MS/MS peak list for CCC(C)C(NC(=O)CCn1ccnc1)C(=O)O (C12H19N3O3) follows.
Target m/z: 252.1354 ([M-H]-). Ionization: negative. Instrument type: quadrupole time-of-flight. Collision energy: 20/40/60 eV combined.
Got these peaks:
252.135: 16.3
184.098: 100.0
140.108: 22.3
130.087: 49.8
67.030: 23.8
